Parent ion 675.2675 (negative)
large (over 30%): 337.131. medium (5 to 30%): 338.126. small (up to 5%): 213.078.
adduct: [2M-H]-
neutral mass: 338.1379
formula: C18H18N4O3
groups: amide; methoxy; benzene ring
smiles: O=C(Nc1cccc(-c2nnc[nH]2)c1)C(C)Oc1ccc(OC)cc1
instrument: Bruker timsTOF Pro 2
collision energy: 20 eV
ccs: 242.5
